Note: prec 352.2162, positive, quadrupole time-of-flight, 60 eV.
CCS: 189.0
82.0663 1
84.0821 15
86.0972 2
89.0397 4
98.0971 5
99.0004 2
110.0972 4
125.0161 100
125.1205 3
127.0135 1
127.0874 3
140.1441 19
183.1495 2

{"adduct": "[M+H]+", "neutral_mass": "351.2077", "candidate_formulas": "C17H35ClNO2P (-1.3 ppm), C19H30ClN3O (+3.4 ppm), C18H30N3O2P (+3.9 ppm), C9H25F4N9O (-8.2 ppm), C12H26F5N5O (+9.0 ppm); 25 CHNOPSFCl formulas within 10 ppm", "formula": "C19H30ClN3O", "fragments": "140.1441 C9H18N+, 125.0161 C7H6Cl+, 84.0821 C5H10N+", "smiles": "CCC(NC(=O)NC1CCN(CC(C)C)CC1)c1ccc(Cl)cc1"}
